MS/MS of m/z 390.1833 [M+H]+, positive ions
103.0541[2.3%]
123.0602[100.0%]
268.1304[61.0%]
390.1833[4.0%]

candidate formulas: C21H20FN7 (-1.0 ppm), C16H31F3NO2PS (-1.3 ppm), C17H31ClF3NOS (-1.7 ppm), C17H28ClF4NO2 (+4.0 ppm); 45 CHNOPSFCl formulas within 5 ppm
formula: C21H20FN7
precursor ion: C21H21FN7+
rdbe: 15
smiles: CC(Nc1cc(-c2cnn(C)c2)cc(Nc2cnccn2)n1)c1ccc(F)cc1
name: ilginatinib
instrument: Orbitrap ID-X
collision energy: NCE 30%
